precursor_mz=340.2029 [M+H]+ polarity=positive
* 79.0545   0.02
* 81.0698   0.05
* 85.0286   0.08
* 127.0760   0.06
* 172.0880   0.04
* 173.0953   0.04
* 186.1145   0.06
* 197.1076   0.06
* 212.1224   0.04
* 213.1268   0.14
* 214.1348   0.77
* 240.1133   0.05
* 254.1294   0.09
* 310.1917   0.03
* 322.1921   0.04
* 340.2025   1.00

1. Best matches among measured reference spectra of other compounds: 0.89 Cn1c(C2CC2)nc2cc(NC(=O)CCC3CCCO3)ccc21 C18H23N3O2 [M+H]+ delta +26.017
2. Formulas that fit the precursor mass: C20H25N3O2 (+2.8 ppm), C15H26ClN7 (+5.3 ppm), C25H25N (-9.1 ppm), C13H30N3O5P (+9.8 ppm); 29 CHNOPSFCl formulas within 10 ppm
3. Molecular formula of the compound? C20H25N3O2
4. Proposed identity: N-(3-{5H,6H,7H,8H-imidazo[1,2-a]pyridin-2-yl}phenyl)-3-(oxolan-2-yl)propanamide
5. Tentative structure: O=C(CCC1CCCO1)Nc1cccc(-c2cn3c(n2)CCCC3)c1
6. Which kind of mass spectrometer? Bruker timsTOF Pro 2
7. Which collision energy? 20/40/60 eV combined
8. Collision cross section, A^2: 192.9
